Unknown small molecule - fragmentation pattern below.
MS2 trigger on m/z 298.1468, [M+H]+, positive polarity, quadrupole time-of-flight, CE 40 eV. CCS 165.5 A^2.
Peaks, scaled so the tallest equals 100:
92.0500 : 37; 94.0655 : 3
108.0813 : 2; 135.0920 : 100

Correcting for [M+H]+, the parent compound comes out at 298.1468 - 1.0073 = 297.1395 Da.
23 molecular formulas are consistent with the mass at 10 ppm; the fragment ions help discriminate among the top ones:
C16H16FN5 +1.9 ppm, 100%
C13H17F2N5O -2.0 ppm, 100%
C15H21ClFN3 -4.3 ppm, 100%
C11H19N7OS +7.9 ppm, 100%
C13H20FN5S -9.5 ppm, 100%
Coverage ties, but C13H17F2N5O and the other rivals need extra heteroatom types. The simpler C16H16FN5 is right (+1.9 ppm; RDBE 11).
Candidate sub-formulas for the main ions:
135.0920 C8H11N2+, loss of C8H6FN3
92.0500 C6H6N+, loss of C10H11FN4
Q: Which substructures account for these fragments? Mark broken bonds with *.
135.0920 *Cc1cccnc1N(C)C
92.0500 *Cc1cccnc1*
Candidate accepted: CN(C)c1ncccc1CNc1ncnc2c(F)cccc12, C16H16FN5.
